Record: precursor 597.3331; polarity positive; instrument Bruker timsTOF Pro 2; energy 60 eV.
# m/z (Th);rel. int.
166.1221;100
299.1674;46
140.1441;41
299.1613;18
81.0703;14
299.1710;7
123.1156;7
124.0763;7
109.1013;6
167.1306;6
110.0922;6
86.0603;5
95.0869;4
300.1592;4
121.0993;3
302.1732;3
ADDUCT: [2M+H]+
FORMULA: C14H20F2N4O
PRECURSOR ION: C28H41F4N8O2+
SMILES: O=C(Nc1cnn(C(F)F)c1)N1CCC2(CCCC2)CC1
NAME: N-[1-(difluoromethyl)-1H-pyrazol-4-yl]-8-azaspiro[4.5]decane-8-carboxamide
